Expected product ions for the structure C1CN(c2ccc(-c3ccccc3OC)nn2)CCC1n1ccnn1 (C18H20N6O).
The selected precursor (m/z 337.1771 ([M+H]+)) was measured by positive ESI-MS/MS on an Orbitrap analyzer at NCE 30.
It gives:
337.177, 0.15
269.153, 0.03
268.145, 0.84
254.129, 0.02
253.121, 0.08
252.113, 0.02
240.113, 0.16
226.098, 0.04
214.098, 1.00
201.102, 0.07
199.074, 0.03
188.094, 0.05
187.087, 0.07
82.065, 0.03
